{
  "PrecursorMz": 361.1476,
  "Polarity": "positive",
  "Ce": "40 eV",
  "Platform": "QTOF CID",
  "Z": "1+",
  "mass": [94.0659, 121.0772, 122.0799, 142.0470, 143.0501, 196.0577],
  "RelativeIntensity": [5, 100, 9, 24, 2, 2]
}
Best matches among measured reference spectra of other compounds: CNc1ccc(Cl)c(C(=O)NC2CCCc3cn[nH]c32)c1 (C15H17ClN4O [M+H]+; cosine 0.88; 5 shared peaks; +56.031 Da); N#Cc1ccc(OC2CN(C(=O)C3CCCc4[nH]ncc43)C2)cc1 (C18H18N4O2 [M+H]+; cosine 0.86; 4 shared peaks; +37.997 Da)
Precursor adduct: [M+H]+
Which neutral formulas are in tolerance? C18H18F2N4O2 (+1.5 ppm), C14H25N4O3PS (+5.1 ppm), C12H23ClF2N4O4 (+7.6 ppm), C15H22F2N4O2S (-7.9 ppm); 87 CHNOPSFCl formulas within 10 ppm
State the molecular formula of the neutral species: C18H18F2N4O2
Annotated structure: O=C(NC1CCc2[nH]ncc2C1)C1CC(=O)N(c2ccc(F)cc2F)C1
